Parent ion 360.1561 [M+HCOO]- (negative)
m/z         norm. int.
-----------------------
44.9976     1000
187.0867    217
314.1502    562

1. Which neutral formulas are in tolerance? C9H25N5O5S (+0.8 ppm), C17H21N3O3 (-1.3 ppm), C10H18FN9O2 (+3.6 ppm), C11H27Cl2N5O (-4.3 ppm); 17 CHNOPSFCl formulas within 5 ppm
2. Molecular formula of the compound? C17H21N3O3
3. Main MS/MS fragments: 314.1502 C17H20N3O3-
4. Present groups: lactam; urea; benzene ring
5. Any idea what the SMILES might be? N12CCc3cc(NC(=O)NCC4CCCO4)cc(c31)CCC2=O
6. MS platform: Orbitrap ID-X
7. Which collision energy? NCE 20
